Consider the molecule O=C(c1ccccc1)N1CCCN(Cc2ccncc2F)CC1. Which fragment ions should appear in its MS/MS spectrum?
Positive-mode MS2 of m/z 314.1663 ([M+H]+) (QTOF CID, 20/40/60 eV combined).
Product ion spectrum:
```
m/z: 314.1667; Int: 58 = C18H21FN3O+
m/z: 271.1240; Int: 8 = C16H16FN2O+
m/z: 208.1251; Int: 3 = C11H15FN3+
m/z: 174.0917; Int: 4 = C11H12NO+
m/z: 165.0827; Int: 3 = C9H10FN2+
m/z: 162.0920; Int: 27 = C10H12NO+
m/z: 105.0338; Int: 100 = C7H5O+
m/z: 77.0387; Int: 54 = C6H5+
```
CCS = 170.3
